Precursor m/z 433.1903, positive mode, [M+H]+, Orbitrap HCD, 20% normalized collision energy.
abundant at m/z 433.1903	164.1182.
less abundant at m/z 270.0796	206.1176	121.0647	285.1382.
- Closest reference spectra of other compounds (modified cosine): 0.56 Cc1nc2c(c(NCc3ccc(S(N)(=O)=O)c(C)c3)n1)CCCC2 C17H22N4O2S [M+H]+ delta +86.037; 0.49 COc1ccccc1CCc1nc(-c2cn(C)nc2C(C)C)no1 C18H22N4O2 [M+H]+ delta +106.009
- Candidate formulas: C21H28N4O4S (-0.2 ppm), C24H24F4N2O (+1.3 ppm), C16H35Cl2N4O3P (+1.5 ppm), C27H23F3N2 (+3.9 ppm), C20H31F2N2O2PS (+4.2 ppm); 84 CHNOPSFCl formulas within 5 ppm
- Top-ranked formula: C21H28N4O4S
- Annotated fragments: 270.0796 C12H16NO4S+; 206.1176 C12H16NO2+; 164.1182 C9H14N3+
- Translate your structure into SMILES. COc1ccc(CC(=O)NCCCS(=O)(=O)N2CCN(c3ccccn3)CC2)cc1
